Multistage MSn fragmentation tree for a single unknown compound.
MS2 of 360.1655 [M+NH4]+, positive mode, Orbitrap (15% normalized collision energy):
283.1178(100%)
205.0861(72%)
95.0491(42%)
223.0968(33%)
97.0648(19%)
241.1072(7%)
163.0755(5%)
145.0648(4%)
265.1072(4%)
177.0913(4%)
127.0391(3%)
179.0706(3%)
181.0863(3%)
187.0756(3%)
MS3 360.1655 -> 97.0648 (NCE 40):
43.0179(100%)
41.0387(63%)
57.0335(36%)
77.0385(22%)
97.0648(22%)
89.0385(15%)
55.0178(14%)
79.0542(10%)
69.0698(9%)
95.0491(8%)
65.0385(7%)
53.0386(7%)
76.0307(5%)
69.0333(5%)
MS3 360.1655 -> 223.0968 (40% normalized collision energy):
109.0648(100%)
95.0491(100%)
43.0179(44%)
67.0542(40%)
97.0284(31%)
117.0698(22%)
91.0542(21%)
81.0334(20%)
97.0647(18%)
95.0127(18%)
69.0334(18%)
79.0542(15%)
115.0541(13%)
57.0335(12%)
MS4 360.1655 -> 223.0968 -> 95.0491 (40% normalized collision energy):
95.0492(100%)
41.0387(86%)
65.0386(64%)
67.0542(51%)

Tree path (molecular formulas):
C16H26NO8+ -(C10H17NO7)-> C6H9O+
C16H26NO8+ -(C4H11NO4)-> C12H15O4+ -(C6H8O3)-> C6H7O+
1. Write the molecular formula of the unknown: C16H22O8
2. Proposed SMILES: CC(=O)OC(C)C(C=CC(O)C(O)C1CC=CC(=O)O1)OC(C)=O
3. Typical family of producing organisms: Lamiaceae
